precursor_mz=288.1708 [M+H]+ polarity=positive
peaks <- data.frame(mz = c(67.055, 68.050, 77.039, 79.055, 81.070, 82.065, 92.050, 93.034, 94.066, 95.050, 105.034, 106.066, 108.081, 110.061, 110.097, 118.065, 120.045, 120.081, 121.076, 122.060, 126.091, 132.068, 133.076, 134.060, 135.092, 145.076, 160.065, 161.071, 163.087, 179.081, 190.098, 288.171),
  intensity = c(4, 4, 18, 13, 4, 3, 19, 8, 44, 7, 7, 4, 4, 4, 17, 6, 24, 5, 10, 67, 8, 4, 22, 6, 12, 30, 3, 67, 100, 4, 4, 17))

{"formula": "C16H21N3O2", "smiles": "Cc1ncc(C(=O)N2CCC(O)(C3CC3)C2)c(C2CC2)n1", "instrument": "Bruker timsTOF Pro 2", "collision_energy": "40 eV", "ccs": "174.3"}
